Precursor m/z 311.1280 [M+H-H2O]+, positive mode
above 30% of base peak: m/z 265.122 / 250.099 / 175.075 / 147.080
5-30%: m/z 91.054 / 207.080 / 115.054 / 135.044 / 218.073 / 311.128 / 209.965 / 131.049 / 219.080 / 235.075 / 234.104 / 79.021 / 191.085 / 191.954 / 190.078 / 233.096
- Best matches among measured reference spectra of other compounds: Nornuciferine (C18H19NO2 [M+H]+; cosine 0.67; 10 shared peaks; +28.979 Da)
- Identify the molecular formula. C19H20O5
- What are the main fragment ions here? 265.122 C18H17O2+, 250.099 C17H14O2+, 175.075 C11H11O2+
- To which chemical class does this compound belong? Phenylpropanoids and polyketides / Stilbenes
- Please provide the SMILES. COc1ccccc1C(=O)C(CCC(=O)O)c1ccccc1OC
- Instrument: Orbitrap ID-X, MSn scans merged into one pseudo-MS2
- Collision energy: NCE 15/20/40/60 merged
